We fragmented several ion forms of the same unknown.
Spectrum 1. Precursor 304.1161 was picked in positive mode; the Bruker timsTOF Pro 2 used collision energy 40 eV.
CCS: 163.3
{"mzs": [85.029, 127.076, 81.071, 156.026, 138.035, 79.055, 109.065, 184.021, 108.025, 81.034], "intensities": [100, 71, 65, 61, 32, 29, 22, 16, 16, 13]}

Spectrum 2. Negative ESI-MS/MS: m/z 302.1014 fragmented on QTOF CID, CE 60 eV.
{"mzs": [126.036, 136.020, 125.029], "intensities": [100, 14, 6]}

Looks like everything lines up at 303.1088 from 304.1161 as [M+H]+; 303.1087 from 302.1014 as [M-H]- neutral.
formula	C14H16F3NO3
fragments	from the [M+H]+ precursor, 156.026 C7H4F2NO+, 138.035 C7H5FNO+, 127.076 C7H11O2+, 85.029 C4H5O2+, 81.071 C6H9+
smiles	c1c(F)ccc(NC(=O)CCC2CCCO2)c1OC(F)F
